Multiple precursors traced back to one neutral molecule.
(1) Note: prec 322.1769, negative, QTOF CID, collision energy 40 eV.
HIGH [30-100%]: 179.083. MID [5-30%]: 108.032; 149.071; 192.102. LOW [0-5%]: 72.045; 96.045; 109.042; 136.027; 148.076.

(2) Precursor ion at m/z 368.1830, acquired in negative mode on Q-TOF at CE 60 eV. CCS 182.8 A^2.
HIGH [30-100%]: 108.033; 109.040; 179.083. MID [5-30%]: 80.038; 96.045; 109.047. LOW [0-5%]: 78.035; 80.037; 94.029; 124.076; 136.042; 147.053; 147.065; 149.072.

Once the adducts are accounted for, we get 323.1842 from 322.1769 as [M-H]-, 323.1848 from 368.1830 as [M+HCOO]-.
{"formula": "C16H25N3O4", "fragments": "from the [M+HCOO]- precursor, 179.083 C9H11N2O2-, 109.040 C5H5N2O-, 108.033 C5H4N2O-, 96.045 C5H6NO-, 80.038 C4H4N2-", "smiles": "CNC(=O)CC1(O)CCCN(C(=O)c2c(C)noc2C(C)C)C1"}
